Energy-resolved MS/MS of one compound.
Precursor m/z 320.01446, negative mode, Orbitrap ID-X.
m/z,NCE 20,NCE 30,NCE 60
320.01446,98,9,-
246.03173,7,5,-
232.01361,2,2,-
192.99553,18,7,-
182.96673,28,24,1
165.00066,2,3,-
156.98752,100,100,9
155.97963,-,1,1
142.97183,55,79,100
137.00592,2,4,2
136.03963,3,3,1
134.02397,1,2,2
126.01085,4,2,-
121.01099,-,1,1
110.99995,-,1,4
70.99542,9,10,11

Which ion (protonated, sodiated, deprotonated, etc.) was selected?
[M-H]-
Which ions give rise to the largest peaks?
192.99553 C9H5O3S-; 182.96673 C8H4ClOS-; 156.98752 C7H6ClS-
Which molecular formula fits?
C15H12ClNO3S
Please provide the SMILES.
O=C(CSc1ccc(Cl)cc1)Nc1ccc2c(c1)OCO2
